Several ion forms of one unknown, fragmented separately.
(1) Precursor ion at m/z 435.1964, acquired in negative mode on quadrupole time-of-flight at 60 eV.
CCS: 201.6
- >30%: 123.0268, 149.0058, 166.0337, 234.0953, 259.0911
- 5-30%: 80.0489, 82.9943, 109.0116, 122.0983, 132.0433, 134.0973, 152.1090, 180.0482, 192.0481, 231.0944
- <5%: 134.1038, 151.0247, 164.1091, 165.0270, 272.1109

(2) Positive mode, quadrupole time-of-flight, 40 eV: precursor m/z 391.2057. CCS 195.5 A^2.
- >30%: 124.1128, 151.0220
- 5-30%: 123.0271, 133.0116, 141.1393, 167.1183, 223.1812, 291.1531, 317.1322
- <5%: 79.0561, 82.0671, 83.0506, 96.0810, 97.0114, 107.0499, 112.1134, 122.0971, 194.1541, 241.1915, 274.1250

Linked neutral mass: 390.1982 from 435.1964 as [M+HCOO]-; 390.1984 from 391.2057 as [M+H]+
FORMULA: C21H30N2O3S
FRAGMENTS: from the [M+H]+ precursor, 223.1812 C13H23N2O+, 167.1183 C9H15N2O+, 151.0220 C8H7OS+, 124.1128 C8H14N+, 123.0271 C7H7S+
SMILES: CC(C)(O)CC(=O)NC1(C2CCN(C(=O)C3CC3c3ccsc3)CC2)CC1
